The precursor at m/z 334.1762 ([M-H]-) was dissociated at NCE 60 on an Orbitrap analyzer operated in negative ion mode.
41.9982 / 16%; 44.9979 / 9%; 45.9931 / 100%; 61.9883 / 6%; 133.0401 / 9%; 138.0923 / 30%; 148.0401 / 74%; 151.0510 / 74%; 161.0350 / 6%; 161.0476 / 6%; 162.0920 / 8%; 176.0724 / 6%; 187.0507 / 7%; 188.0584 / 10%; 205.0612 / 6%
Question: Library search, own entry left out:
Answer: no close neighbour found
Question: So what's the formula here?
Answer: C17H25N3O4
Question: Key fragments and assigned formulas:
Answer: 151.0510 C7H7N2O2-, 148.0401 C8H6NO2-, 138.0923 C8H12NO-, 45.9931 NO2-, 41.9982 CNO-
Question: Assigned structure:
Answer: Cc1c(NC(=O)C(C)N2CCCC(C(C)O)C2)cccc1[N+](=O)[O-]
